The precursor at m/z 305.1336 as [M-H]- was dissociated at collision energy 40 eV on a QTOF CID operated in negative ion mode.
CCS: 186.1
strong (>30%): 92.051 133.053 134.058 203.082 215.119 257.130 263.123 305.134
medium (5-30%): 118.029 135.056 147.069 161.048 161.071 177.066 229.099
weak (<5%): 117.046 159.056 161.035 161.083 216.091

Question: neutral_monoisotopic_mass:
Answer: 306.1402
Question: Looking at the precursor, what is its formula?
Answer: C16H21N2O2S-
Question: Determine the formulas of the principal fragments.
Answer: 263.123 C14H19N2OS-; 257.130 C15H17N2O2-; 215.119 C13H15N2O-; 203.082 C11H11N2O2-; 177.066 C9H9N2O2-; 135.056 C7H7N2O-; 133.053 C8H7NO-; 92.051 C6H6N-
Question: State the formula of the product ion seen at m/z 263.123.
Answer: C14H19N2OS-
Question: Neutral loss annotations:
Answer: C2H2O (ketene) to 263.123, CH4S (methanethiol) to 257.130
Question: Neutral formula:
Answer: C16H22N2O2S
Question: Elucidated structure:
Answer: CSC1CCCC(NC(=O)c2ccc(NC(C)=O)cc2)C1
